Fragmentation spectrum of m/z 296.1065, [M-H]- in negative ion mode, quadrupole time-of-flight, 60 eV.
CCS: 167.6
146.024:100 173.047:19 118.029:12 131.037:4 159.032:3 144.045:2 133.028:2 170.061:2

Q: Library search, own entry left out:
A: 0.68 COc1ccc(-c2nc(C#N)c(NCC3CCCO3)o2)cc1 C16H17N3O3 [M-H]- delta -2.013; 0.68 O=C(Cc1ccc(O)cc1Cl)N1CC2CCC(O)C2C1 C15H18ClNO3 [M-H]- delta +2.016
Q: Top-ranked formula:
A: C15H20ClNO3
Q: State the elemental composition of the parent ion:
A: C15H19ClNO3-
Q: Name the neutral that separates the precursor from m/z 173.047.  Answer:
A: C5H12ClO
Q: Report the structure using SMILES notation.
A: CC1CCCN(C(=O)Cc2ccc(O)cc2Cl)C1CO
